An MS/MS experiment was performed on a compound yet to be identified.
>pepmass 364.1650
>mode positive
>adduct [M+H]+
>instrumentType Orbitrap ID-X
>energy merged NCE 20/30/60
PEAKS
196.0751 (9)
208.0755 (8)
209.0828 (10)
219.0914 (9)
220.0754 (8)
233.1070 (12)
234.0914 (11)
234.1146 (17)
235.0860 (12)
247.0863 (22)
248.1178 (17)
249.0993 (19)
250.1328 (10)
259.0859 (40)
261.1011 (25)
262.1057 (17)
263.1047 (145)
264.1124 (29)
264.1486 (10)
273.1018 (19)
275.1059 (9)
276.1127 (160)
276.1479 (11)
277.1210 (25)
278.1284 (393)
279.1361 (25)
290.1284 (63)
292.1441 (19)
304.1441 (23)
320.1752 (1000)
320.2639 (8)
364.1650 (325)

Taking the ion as [M+H]+, the neutral mass is 364.1650 - 1.0073 = 363.1577 Da.
32 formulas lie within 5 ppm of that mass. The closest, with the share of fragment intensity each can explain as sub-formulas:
C13H25N5O5S +0.2 ppm, 95%
C11H19F2N9O3 -0.5 ppm, 91%
C13H22F5N3O3 -1.1 ppm, 91%
C21H21N3O3 -1.6 ppm, 96%
We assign C21H21N3O3, which fits the MS/MS peaks best (-1.6 ppm; RDBE = 13).
So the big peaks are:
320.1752 C20H22N3O+, loss of carbon dioxide (CO2)
290.1284 C18H16N3O+, loss of C3H6O2
278.1284 C17H16N3O+, loss of C4H6O2
276.1127 C17H14N3O+, loss of C4H8O2
259.0859 C17H11N2O+, loss of C4H11NO2
Bond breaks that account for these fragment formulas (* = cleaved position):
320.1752 *c1cn(C2CC2)c2c(C)c(-c3cnc(NC)c(C)c3)ccc2c1=O
278.1284 *c1cn(*)c2c(C)c(-c3cnc(NC)c(C)c3)ccc2c1=O
276.1127 *c1cn(*)c2c(C)c(-c3cnc(NC)c(C)c3)ccc2c1=O
Compound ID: Ozenoxacin; molecular formula C21H21N3O3; SMILES CNc1ncc(-c2ccc3c(=O)c(C(=O)O)cn(C4CC4)c3c2C)cc1C
Compound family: Quinoline carboxylic acids
